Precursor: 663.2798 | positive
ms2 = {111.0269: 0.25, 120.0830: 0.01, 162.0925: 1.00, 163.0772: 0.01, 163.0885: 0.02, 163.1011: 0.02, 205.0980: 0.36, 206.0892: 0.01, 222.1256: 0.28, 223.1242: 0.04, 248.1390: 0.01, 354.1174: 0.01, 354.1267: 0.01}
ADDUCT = [2M+H]+
NEUTRAL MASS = 331.1354
FORMULA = C17H21N3O2S
FRAGMENTS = 205.0980 C11H13N2O2+, 162.0925 C10H12NO+, 111.0269 C6H7S+
SMILES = CC(=O)Nc1cccc(C(C)NC(=O)NC(C)c2cccs2)c1
INSTRUMENT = Bruker timsTOF Pro 2
COLLISION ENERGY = 40 eV
CCS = 246.4
